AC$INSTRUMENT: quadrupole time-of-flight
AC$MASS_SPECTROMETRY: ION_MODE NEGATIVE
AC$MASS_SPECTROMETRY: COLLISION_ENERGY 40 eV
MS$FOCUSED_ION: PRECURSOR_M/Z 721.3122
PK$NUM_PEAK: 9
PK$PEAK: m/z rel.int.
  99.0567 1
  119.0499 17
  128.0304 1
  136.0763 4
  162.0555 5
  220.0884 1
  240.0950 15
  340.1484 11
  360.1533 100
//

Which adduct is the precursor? [2M-H]-. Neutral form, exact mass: 361.1602. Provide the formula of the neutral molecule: C19H21F2N3O2. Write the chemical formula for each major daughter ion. 360.1533 C19H20F2N3O2-, 240.0950 C11H12F2N3O-, 119.0499 C8H7O-. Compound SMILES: O=C(NCCc1cccc(O)c1)NC1CCN(c2c(F)cccc2F)C1.
